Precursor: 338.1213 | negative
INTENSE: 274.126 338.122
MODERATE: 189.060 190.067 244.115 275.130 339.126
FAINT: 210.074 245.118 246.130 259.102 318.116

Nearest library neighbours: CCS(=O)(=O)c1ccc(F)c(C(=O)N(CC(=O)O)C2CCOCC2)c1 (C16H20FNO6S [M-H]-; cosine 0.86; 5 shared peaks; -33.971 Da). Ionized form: [M-H]-. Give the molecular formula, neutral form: C17H19F2NO4. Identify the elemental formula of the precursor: C17H18F2NO4-. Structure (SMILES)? O=C(O)CN(C(=O)C1CC1c1c(F)cccc1F)C1CCOCC1. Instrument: Bruker timsTOF Pro 2. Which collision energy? 20 eV. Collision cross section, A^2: 183.0.
